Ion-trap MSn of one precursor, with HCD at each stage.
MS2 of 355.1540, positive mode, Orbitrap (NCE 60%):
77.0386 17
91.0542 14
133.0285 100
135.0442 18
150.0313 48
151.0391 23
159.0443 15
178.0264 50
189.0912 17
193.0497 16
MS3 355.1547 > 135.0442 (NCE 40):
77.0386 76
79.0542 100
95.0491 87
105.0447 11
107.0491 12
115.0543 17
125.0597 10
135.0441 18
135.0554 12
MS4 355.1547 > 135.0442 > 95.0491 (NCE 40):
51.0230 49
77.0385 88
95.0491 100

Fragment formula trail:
C21H23O5+ -(C13H16O3)-> C8H7O2+ -(C2O)-> C6H7O+
{"adduct": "[M+H]+", "formula": "C21H22O5", "np_class": "Shikimates and Phenylpropanoids / Flavonoids", "smiles": "COc1c(C=CC(=O)c2ccc(O)c(CC=C(C)C)c2)ccc(O)c1O", "name": "Licochalcone D"}
